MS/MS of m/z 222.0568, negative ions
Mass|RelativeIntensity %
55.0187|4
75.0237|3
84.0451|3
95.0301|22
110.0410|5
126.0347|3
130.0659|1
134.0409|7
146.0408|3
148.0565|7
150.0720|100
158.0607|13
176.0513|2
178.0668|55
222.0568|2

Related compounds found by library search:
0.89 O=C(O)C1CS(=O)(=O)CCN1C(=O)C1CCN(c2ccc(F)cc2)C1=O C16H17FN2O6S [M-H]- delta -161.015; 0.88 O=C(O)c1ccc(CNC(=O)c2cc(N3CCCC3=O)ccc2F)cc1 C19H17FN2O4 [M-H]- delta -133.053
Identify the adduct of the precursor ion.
[M-H]-
Monoisotopic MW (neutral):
223.0645
Candidate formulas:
C11H10FNO3 (-1.8 ppm), C6H11ClFN5O (+2.1 ppm), C5H11FN5O2P (+2.9 ppm), C14H9NO2 (+3.4 ppm); 7 CHNOPSFCl formulas within 5 ppm
Anyone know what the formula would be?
C11H10FNO3
Exercise: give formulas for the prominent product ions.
178.0668 C10H9FNO-; 150.0720 C9H9FN-; 95.0301 C6H4F-
Structure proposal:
O=C(O)c1cc(N2CCCC2=O)ccc1F
Instrument:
Orbitrap ID-X, MSn scans merged into one pseudo-MS2
CE:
NCE 15/20/40/60 merged
